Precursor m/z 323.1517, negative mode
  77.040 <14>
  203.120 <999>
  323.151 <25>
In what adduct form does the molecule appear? [M-H]-
Formulas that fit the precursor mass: C15H29FO2S2 (-1.0 ppm), C18H20N4O2 (+1.1 ppm), C13H20F4N4O (+5.1 ppm), C14H26ClFN2O3 (-8.1 ppm); 34 CHNOPSFCl formulas within 10 ppm
Molecular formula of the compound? C18H20N4O2
Annotated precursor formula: C18H19N4O2-
Exercise: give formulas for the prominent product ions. 203.120 C12H15N2O-
Canonical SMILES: O=C(NC1CCN(C(=O)Nc2cccnc2)CC1)c1ccccc1
Instrument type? Bruker timsTOF Pro 2
Collision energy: 20/40/60 eV combined
CCS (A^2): 175.0
